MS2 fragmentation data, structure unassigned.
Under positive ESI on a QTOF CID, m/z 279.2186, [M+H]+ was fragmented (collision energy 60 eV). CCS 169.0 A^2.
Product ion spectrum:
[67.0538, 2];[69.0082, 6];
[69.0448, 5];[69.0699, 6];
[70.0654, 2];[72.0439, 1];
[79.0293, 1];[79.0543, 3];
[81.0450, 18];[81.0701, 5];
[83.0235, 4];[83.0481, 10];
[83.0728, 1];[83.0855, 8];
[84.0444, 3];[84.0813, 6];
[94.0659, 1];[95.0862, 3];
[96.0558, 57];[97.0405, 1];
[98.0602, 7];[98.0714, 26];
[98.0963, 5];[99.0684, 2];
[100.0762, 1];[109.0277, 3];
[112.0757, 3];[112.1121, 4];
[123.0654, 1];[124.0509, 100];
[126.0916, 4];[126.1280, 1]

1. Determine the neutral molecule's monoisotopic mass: 278.2107
2. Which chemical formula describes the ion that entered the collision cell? C15H27N4O+
3. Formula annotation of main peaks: 124.0509 C5H6N3O+; 98.0714 C4H8N3+; 98.0602 C5H8NO+; 96.0558 C4H6N3+; 83.0855 C6H11+; 83.0481 C5H7O+; 81.0450 C4H5N2+; 69.0699 C5H9+
4. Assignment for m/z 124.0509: C5H6N3O+
5. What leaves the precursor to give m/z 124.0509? C10H21N
6. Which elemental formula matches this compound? C15H26N4O
7. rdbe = 5
8. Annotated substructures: urea; pyrazole
9. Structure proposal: CC(C)CC1CCCCCN1C(=O)Nc1ccn(C)n1
10. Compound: N-(1-methyl-1H-pyrazol-3-yl)-2-(2-methylpropyl)azepane-1-carboxamide
